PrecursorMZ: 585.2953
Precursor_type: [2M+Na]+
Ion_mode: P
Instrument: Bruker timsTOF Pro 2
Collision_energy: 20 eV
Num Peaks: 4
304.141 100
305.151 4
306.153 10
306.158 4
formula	C17H19N3O
fragments	304.141 C17H19N3NaO+
